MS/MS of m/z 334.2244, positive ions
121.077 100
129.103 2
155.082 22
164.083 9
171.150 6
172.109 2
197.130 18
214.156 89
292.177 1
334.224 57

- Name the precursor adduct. [M+H]+
- Exact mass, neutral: 333.2165
- Possible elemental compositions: C17H27N5O2 (+1.9 ppm), C16H32ClN3O2 (-3.5 ppm), C14H31N5O2S (-8.2 ppm); 12 CHNOPSFCl formulas within 10 ppm
- What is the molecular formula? C17H27N5O2
- Precursor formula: C17H28N5O2+
- 2D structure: CC1CC(N2CCOCC2)CN1C(=O)NC1CCCn2nccc21
- Instrument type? Bruker timsTOF Pro 2
- Collision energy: 20 eV
- Collision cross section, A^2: 179.1
